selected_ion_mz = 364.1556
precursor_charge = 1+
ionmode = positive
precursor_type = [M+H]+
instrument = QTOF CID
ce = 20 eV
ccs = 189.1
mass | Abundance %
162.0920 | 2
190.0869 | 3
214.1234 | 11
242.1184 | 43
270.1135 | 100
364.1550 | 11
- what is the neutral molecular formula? C22H21NO4
- Structure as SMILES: COc1ccc2c(c1)CCCN2C(=O)c1occc1COc1ccccc1
